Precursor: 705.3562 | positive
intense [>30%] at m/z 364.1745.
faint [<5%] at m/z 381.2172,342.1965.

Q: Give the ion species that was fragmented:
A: [2M+Na]+
Q: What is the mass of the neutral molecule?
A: 341.1852
Q: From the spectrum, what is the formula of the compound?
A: C18H23N5O2
Q: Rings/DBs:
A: 10
Q: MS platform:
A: Bruker timsTOF Pro 2
Q: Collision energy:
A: 40 eV
Q: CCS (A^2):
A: 264.3
